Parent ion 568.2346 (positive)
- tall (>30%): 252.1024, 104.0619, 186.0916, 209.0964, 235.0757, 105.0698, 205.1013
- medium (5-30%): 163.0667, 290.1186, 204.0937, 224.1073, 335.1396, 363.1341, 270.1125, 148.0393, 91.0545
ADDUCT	[M+H]+
NEUTRAL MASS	567.2282
FORMULA	C32H30FN5O4
FRAGMENTS	252.1024 C16H14NO2+, 235.0757 C16H11O2+, 224.1073 C15H14NO+, 209.0964 C15H13O+, 204.0937 C11H11FN3+, 186.0916 C12H12NO+, 163.0667 C9H8FN2+, 105.0698 C8H9+
DIAGNOSTIC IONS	91.0545 = benzyl/tropylium
GROUPS	lactam; imide; tertiary amine; aniline nitrogen; nitrile; benzene ring; piperazine
SMILES	N#Cc1ccc(N2CCN(Cc3ccc(COc4cccc5c4CN(C4CCC(=O)NC4=O)C5=O)cc3)CC2)c(F)c1
NAME	Mezigdomide
INSTRUMENT	Orbitrap ID-X
COLLISION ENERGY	NCE 45%
